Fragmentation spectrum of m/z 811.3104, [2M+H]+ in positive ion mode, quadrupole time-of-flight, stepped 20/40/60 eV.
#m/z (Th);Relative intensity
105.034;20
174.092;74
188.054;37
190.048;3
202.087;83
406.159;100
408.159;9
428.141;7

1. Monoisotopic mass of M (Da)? 405.1511
2. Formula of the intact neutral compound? C23H23N3O2S
3. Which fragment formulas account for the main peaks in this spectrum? 202.087 C12H12NO2+; 188.054 C11H10NS+; 174.092 C11H12NO+
4. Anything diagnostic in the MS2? 105.034 = benzoyl
5. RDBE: 14
6. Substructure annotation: amide; benzene ring; pyrrolidine; thiazole
7. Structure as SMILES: C1CCC(C(=O)NCc2ccc(-c3csc(C)n3)cc2)N1C(=O)c1ccccc1
